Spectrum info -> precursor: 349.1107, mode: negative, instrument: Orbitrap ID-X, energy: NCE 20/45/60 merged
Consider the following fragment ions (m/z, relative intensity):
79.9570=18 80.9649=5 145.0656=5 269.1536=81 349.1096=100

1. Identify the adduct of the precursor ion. [M-H]-
2. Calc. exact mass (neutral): 350.1188
3. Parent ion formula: C18H21O5S-
4. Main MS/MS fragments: 269.1536 C18H21O2-; 145.0656 C10H9O-; 80.9649 HO3S-; 79.9570 O3S-
5. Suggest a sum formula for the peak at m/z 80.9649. HO3S-
6. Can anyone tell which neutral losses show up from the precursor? O3S (sulfur trioxide) to 269.1536
7. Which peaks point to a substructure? 79.9570 = SO3 radical anion
8. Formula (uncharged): C18H22O5S
9. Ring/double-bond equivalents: 8
10. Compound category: Steroids and steroid derivatives / Sulfated steroids
11. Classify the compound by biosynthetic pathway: Terpenoids; Steroids; Estrane steroids
12. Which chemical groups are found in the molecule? ketone, sulfate ester, benzene ring, steroid-type tetracycle
13. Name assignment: Estrone sulfate
14. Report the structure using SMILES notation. CC12CCC3c4ccc(OS(=O)(=O)O)cc4CCC3C1CCC2=O
15. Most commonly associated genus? Homo
